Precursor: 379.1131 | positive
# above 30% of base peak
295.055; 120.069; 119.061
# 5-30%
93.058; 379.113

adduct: [M+H]+
neutral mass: 378.1050
formula: C18H19FN2O4S
precursor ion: C18H20FN2O4S+
groups: sulfonamide, benzene ring, pyridine, aryl fluoride
smiles: O=S(=O)(c1ccc(OC2CCOCC2)c(F)c1)N1CCc2cnccc21
instrument: Bruker timsTOF Pro 2
collision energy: 40 eV
ccs: 194.7
